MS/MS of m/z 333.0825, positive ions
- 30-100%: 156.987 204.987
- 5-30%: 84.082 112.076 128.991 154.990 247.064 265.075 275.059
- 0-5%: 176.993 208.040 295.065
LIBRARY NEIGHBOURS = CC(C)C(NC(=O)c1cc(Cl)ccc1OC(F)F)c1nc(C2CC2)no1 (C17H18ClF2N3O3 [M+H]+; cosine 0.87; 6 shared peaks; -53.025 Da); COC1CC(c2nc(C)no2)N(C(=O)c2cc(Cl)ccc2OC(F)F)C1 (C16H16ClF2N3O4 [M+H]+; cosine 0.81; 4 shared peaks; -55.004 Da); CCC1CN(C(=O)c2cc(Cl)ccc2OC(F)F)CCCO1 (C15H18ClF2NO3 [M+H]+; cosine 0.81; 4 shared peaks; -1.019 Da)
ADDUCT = [M+H]+
CANDIDATE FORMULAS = C23H9FN2 (+0.7 ppm), C9H12F4N4O5 (+2.5 ppm), C14H15ClF2N2O3 (+3.9 ppm), C13H15F2N2O4P (+4.4 ppm), C7H18ClFN8S2 (-4.9 ppm); 90 CHNOPSFCl formulas within 10 ppm
FORMULA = C14H15ClF2N2O3
PRECURSOR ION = C14H16ClF2N2O3+
FRAGMENTS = 295.065 C14H13ClFN2O2+, 275.059 C14H12ClN2O2+, 204.987 C8H4ClF2O2+, 154.990 C7H4ClO2+, 112.076 C6H10NO+, 84.082 C5H10N+
DIAGNOSTIC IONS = 84.082 = tetrahydropyridinium (piperidine type)
SMILES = O=C1CCCC(CNC(=O)c2cc(Cl)ccc2OC(F)F)N1
INSTRUMENT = Bruker timsTOF Pro 2
COLLISION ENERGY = 40 eV
CCS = 174.9
